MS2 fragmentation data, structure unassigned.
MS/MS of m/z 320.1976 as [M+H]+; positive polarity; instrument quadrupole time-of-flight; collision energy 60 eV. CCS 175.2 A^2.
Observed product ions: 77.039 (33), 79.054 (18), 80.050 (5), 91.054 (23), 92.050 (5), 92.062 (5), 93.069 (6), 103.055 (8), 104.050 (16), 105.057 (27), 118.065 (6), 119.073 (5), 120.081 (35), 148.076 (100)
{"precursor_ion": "C17H26N3O3+", "fragments": "148.076 C9H10NO+; 120.081 C8H10N+; 77.039 C6H5+", "diagnostic_ions": "77.039 = phenyl", "formula": "C17H25N3O3", "smiles": "COCCN1CCCN(C(=O)c2ccc(N(C)C)cc2)CC1=O"}
